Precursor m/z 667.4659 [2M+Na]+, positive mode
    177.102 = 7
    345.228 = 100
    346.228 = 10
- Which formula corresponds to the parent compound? C17H30N4O2
- PRECURSOR_FORMULA: C34H60N8NaO4+
- Unsaturation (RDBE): 5
- Structure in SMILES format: Cc1nnc(C(NC(=O)C(C)OC2CCCCCC2)C(C)C)[nH]1
- Which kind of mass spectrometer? Bruker timsTOF Pro 2
- Energy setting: 60 eV
